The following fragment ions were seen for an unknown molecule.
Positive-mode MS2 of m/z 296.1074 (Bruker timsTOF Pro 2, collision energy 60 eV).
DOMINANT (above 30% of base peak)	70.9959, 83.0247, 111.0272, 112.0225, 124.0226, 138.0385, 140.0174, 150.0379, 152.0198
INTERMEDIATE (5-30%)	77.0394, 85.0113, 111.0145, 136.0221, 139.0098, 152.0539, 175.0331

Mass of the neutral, [M+H]+ basis: 296.1074 - 1.0073 = 295.1001 Da
A 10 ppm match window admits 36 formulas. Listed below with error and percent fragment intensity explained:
C10H18FN3O4S -0.3 ppm, 80%
C13H17N3O3S +3.6 ppm, 94%
C8H15F2N7OS -8.7 ppm, 94%
Rather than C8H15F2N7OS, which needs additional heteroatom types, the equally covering C13H17N3O3S is selected (+3.6 ppm, RDBE 7).
Going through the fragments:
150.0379 C8H8NS+, loss of C5H10N2O3
140.0174 C6H6NOS+, loss of C7H12N2O2
138.0385 C7H8NS+, loss of C6H10N2O3
124.0226 C6H6NS+, loss of C7H12N2O3
112.0225 C5H6NS+, loss of C8H12N2O3
111.0145 C5H5NS+, loss of C8H13N2O3
83.0247 C3H3N2O+, loss of C10H15NO2S
Assigned: 3-(methoxymethyl)-5-[4-methyl-2-(oxan-3-yl)-1,3-thiazol-5-yl]-1,2,4-oxadiazole / C13H17N3O3S / COCc1noc(-c2sc(C3CCCOC3)nc2C)n1
